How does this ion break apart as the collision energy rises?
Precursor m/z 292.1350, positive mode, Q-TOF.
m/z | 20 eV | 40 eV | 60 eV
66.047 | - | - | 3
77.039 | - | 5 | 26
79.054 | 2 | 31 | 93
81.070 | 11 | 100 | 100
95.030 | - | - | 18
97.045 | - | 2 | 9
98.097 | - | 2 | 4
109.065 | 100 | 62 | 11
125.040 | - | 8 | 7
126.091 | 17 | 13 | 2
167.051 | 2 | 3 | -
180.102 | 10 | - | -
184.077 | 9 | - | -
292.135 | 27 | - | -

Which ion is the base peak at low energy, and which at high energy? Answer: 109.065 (C7H9O+) and 81.070 (C6H9+), respectively.
{"adduct": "[M+H-NH3]+", "formula": "C16H21FN2O3", "smiles": "NC(=O)C1CCCCC1NC(=O)CCOc1ccccc1F"}
